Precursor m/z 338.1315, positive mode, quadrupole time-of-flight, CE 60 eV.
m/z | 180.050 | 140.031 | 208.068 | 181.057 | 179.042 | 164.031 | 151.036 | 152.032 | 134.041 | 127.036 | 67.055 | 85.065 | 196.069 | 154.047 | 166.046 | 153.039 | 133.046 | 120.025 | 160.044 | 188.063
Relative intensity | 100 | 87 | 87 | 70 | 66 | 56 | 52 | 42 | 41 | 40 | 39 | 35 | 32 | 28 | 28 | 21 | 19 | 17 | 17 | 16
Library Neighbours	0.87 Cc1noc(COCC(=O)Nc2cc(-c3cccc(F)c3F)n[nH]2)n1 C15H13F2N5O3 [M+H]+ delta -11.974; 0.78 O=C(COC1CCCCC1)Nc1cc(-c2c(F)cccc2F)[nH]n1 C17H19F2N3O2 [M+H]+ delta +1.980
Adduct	[M+H]+
Candidate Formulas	C16H17F2N3O3 (+1.3 ppm), C21H20ClNO (+2.6 ppm), C12H16FN9S (+2.6 ppm), C10H18F2N7O2P (+4.3 ppm), C12H13F2N9O (+9.2 ppm); 61 CHNOPSFCl formulas within 10 ppm
Formula	C16H17F2N3O3
Fragments	208.068 C10H8F2N3+, 181.057 C9H7F2N2+, 180.050 C9H6F2N2+
Smiles	O=C(COCC1CCCO1)Nc1cc(-c2c(F)cccc2F)[nH]n1
